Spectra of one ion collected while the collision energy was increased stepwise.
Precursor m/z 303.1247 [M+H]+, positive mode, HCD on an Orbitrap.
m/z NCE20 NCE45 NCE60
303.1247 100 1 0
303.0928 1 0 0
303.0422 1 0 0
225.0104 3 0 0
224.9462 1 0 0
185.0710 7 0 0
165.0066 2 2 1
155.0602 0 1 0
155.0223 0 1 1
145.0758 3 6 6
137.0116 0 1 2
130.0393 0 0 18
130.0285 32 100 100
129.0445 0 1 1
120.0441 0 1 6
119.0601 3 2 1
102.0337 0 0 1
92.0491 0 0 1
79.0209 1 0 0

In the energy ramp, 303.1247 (C18H15N4O+) starts as the base peak and 130.0285 (C8H4NO+) ends as it.
{"fragments": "130.0285 C8H4NO+", "formula": "C18H14N4O", "smiles": "N#Cc1cccc(C(=O)N2CC(n3cnc4ccccc43)C2)c1"}
